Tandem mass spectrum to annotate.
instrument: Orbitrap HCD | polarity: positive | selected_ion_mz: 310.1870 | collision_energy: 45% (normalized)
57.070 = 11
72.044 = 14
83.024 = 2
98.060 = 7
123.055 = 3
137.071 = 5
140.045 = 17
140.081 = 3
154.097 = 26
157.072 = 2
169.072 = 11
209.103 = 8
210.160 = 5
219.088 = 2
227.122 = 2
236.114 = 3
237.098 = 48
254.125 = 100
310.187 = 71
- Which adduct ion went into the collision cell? [M+H]+
- Provide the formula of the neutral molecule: C14H23N5O3
- Functional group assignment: amide; methoxy; aniline nitrogen; pyrrolidine
- What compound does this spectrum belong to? N-tert-butyl-1-(4,6-dimethoxy-1,3,5-triazin-2-yl)pyrrolidine-3-carboxamide
- Any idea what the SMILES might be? COc1nc(OC)nc(N2CCC(C(=O)NC(C)(C)C)C2)n1
